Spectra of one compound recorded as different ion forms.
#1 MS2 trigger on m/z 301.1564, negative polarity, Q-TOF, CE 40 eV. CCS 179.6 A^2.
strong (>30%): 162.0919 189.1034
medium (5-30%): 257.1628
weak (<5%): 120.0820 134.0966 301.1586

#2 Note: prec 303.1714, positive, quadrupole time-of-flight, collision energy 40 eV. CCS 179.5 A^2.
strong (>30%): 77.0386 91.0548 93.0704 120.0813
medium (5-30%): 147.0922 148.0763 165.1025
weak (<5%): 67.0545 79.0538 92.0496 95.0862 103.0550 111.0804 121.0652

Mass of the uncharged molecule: 302.1637 from 301.1564 as [M-H]-; 302.1641 from 303.1714 as [M+H]+.
Formula: C17H22N2O3
Fragments: from the [M+H]+ precursor, 148.0763 C9H10NO+; 120.0813 C8H10N+; 93.0704 C7H9+; 91.0548 C7H7+; 77.0386 C6H5+
Smiles: CC(C)c1cccc(C(=O)NC2CC3CC(C(=O)O)CC32)n1
